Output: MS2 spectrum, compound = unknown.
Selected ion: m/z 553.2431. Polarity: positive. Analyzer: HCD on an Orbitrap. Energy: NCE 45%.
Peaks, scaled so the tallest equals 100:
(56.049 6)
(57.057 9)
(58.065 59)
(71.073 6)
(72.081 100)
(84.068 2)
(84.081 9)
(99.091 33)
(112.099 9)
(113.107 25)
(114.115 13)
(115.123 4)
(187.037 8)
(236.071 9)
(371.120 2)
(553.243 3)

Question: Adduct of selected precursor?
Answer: [M+H]+
Question: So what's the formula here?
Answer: C30H31F3N4O3
Question: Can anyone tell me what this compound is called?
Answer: DDR1-IN-1
Question: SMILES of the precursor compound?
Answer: c1c(NC(=O)c2ccc(CN3CCN(CC)CC3)c(C(F)(F)F)c2)ccc(C)c1Oc1ccc2c(c1)CC(=O)N2
